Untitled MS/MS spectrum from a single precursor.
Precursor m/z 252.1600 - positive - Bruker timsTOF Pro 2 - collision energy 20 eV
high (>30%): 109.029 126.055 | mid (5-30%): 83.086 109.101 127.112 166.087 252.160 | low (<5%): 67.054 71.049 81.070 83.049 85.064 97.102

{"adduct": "[M+H]+", "neutral_mass": "251.1521", "precursor_ion": "C14H22NO3+", "fragments": "166.087 C9H12NO2+, 127.112 C8H15O+, 126.055 C6H8NO2+, 109.101 C8H13+, 109.029 C6H5O2+", "formula": "C14H21NO3", "rdbe": "5", "groups": "amide; furan", "smiles": "CCC(NC(=O)c1ccc(C)o1)C1CCOCC1"}
